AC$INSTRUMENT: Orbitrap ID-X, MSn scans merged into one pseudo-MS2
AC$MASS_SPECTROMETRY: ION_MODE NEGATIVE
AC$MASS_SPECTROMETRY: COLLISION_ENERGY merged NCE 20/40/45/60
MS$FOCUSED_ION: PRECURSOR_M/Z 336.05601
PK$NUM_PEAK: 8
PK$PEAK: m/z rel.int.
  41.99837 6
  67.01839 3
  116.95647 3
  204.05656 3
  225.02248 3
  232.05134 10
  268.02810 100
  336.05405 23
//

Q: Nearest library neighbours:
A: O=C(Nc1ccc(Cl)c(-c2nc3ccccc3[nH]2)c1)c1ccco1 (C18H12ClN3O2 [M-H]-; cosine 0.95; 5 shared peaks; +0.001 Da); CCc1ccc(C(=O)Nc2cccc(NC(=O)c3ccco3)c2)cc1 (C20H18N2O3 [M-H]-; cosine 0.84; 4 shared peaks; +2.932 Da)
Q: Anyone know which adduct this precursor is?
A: [M-H]-
Q: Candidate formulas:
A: C16H11N5O2S (-0.2 ppm), C12H14ClF2N3O4 (-2.4 ppm), C17H12N3O3P (+4.9 ppm); 44 CHNOPSFCl formulas within 5 ppm
Q: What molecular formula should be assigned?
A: C16H11N5O2S
Q: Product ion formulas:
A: 67.01839 C4H3O-
Q: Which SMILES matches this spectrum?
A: n1oc(C)cc1-c1nn2c(-c3oc4ccccc4c3C)nnc2s1
